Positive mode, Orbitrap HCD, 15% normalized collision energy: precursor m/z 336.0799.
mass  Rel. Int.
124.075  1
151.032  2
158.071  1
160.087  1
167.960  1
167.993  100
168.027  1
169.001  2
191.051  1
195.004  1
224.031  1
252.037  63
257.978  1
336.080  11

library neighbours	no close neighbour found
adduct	[M+H]+
candidate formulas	C12H12F3N3O5 (-0.8 ppm), C13H14ClN7S (+1.9 ppm), C11H13N9S2 (-2.7 ppm), C9H22ClN3O4S2 (-4.2 ppm), C13H8F3N7O (-4.8 ppm); 45 CHNOPSFCl formulas within 5 ppm
formula	C11H13N9S2
groups	thioether; pyridine
smiles	Cn1nnnc1SCc1cccc(CSc2nnnn2C)n1
